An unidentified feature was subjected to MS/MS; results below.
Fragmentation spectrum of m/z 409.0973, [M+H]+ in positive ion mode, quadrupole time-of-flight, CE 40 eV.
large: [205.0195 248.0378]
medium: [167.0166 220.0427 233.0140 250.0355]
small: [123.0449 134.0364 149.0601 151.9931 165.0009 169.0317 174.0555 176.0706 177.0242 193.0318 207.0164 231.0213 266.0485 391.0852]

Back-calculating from [M+H]+, 409.0973 - 1.0073 yields a neutral mass of 408.0900 Da.
Of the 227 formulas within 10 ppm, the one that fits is C20H16N4O4S (+2.0 ppm, RDBE 15).
Candidate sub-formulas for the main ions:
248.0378 C12H10NO3S+, loss of C8H7N3O
220.0427 C11H10NO2S+, loss of C9H7N3O2
Which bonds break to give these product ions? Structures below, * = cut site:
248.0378 *C(=O)c1csc(-c2cccc(OC)c2OC)n1
220.0427 *c1csc(-c2cccc(OC)c2OC)n1
This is 2-(2,3-dimethoxyphenyl)-N-[3-(1,3,4-oxadiazol-2-yl)phenyl]-1,3-thiazole-4-carboxamide (C20H16N4O4S): COc1cccc(-c2nc(C(=O)Nc3cccc(-c4nnco4)c3)cs2)c1OC
